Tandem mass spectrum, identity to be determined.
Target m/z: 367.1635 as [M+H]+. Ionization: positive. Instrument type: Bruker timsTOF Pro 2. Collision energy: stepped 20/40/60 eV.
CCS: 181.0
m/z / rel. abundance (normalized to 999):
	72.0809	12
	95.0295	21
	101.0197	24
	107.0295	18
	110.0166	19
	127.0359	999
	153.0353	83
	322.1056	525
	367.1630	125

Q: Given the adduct [M+H]+, what is the neutral mass? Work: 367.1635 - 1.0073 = 366.1562 Da.
Exam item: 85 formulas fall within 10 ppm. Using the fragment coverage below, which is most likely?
C12H21F3N8S +0.1 ppm, 100%
C14H19FN8O3 -0.5 ppm, 100%
C16H22F4N2O3 -1.2 ppm, 100%
C19H21F3N2O2 +1.9 ppm, 100%
C11H20F2N8O4 -3.6 ppm, 100%
Peak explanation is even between C19H21F3N2O2 and C12H21F3N8S. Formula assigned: C19H21F3N2O2 (+1.9 ppm, RDBE 9).
Which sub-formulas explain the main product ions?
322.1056 C17H15F3NO2+, loss of dimethylamine or ethylamine (C2H7N)
153.0353 C8H6FO2+, loss of C11H16F2N2
127.0359 C7H5F2+, loss of C12H17FN2O2
Annotated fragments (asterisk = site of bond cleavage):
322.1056 *CCN(Cc1ccc(F)cc1F)C(=O)c1cc(F)ccc1OC
153.0353 *C(=O)c1cc(F)ccc1OC
127.0359 *Cc1ccc(F)cc1F
The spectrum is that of N-[(2,4-difluorophenyl)methyl]-N-[2-(dimethylamino)ethyl]-5-fluoro-2-methoxybenzamide, C19H21F3N2O2, SMILES C(c1ccc(F)cc1F)N(CCN(C)C)C(=O)c1cc(F)ccc1OC.
